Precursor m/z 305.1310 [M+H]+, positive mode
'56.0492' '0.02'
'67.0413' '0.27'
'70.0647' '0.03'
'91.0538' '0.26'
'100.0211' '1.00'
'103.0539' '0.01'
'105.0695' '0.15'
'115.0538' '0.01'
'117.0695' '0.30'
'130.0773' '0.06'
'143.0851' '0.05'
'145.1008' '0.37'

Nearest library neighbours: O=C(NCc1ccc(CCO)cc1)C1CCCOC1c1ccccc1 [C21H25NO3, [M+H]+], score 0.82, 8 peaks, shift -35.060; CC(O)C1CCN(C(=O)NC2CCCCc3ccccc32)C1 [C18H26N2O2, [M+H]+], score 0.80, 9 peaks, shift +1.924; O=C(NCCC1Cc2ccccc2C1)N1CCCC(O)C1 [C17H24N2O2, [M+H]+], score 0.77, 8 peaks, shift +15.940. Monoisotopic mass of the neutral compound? 304.1245. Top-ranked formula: C16H20N2O2S. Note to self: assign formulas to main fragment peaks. 145.1008 C11H13+; 143.0851 C11H11+; 130.0773 C10H10+; 117.0695 C9H9+; 105.0695 C8H9+; 100.0211 C4H6NS+; 91.0538 C7H7+; 67.0413 C4H5N+. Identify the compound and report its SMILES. CC(O)(CCc1ccccc1)CNC(=O)Nc1cccs1. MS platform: Orbitrap ID-X. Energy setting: 60% (normalized).
